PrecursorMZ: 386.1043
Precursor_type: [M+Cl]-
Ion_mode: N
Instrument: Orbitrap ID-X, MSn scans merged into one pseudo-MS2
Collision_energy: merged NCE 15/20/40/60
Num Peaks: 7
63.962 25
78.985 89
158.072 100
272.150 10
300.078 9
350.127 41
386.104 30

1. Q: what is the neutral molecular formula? C15H21N5O3S
2. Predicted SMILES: Cc1cc(-c2ccncc2)nn1CCNC(=O)CN(C)S(C)(=O)=O
